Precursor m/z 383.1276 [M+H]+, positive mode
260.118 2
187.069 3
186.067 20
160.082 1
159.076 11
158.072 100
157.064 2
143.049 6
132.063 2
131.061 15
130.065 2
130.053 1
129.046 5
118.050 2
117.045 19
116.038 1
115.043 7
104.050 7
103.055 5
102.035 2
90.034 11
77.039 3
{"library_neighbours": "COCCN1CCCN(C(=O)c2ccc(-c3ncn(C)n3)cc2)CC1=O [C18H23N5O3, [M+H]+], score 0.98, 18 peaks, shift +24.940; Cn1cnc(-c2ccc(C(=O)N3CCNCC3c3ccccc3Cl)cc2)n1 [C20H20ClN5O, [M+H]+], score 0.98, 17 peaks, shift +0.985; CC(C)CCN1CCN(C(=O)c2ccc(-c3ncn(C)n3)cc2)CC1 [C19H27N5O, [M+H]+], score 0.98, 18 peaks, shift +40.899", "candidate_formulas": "C20H19ClN4O2 (+1.8 ppm), C12H23ClF4N4OS (-3.7 ppm), C9H21ClF2N6O6 (+6.3 ppm), C16H21F3O7 (-9.5 ppm); 149 CHNOPSFCl formulas within 10 ppm", "formula": "C20H19ClN4O2", "precursor_ion": "C20H20ClN4O2+", "rdbe": "13", "groups": "amide, benzene ring, morpholine, aryl chloride", "smiles": "Cn1cnc(-c2ccc(C(=O)N3CCOC(c4ccccc4Cl)C3)cc2)n1", "instrument": "Bruker timsTOF Pro 2", "collision_energy": "60 eV", "ccs": "191.7"}
